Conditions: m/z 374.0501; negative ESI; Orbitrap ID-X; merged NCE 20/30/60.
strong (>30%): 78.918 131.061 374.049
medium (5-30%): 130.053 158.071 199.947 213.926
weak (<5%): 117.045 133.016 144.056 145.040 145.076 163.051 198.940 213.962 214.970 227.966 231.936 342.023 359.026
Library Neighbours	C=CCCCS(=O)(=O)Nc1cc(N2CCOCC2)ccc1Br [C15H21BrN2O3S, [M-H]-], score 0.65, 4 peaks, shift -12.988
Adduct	[M-H]-
Formula	C17H18BrN3O2
Precursor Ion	C17H17BrN3O2-
Fragments	359.026 C16H14BrN3O2-; 158.071 C9H8N3-; 131.061 C8H7N2-; 130.053 C8H6N2-; 78.918 Br-
Groups	methoxy; secondary amine; benzene ring; imidazole; aryl bromide
Smiles	COc1cc(Br)cc(CNCc2nc3ccccc3[nH]2)c1OC
